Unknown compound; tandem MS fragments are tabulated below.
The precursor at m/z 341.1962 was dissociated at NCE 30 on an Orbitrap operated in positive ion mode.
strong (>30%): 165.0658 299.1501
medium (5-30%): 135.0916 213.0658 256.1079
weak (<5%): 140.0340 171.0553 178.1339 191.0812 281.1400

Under [M+H]+, neutral M equals 341.1962 - 1.0073 = 340.1889 Da.
Tolerance 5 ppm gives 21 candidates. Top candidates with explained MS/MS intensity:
C9H22F2N10O2 -1.8 ppm, 68%
C19H24N4O2 -2.9 ppm, 98%
C10H26FN8O2P -3.3 ppm, 64%
C11H26ClFN8O -3.8 ppm, 64%
C12H24N10S -5.0 ppm, 69%
Annotation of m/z 281.1400 as C16H17N4O+ requires C19H24N4O2; C12H24N10S cannot supply it.
Note: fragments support C19H24N4O2 best. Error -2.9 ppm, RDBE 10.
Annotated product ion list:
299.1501 C16H19N4O2+, loss of propene (C3H6)
281.1400 C16H17N4O+, loss of C3H8O
213.0658 C12H9N2O2+, loss of C7H16N2
178.1339 C10H16N3+, loss of C9H9NO2
171.0553 C10H7N2O+, loss of C9H18N2O
165.0658 C8H9N2O2+, loss of C11H16N2
135.0916 C8H11N2+, loss of C11H14N2O2
Candidate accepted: Cc1ccnc(N2CCN(C(=O)c3cccc(OC(C)C)n3)CC2)c1, C19H24N4O2.
